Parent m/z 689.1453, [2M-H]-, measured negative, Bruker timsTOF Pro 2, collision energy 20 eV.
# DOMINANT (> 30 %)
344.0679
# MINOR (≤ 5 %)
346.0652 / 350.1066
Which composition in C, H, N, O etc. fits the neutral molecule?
C14H14F3N3O2S
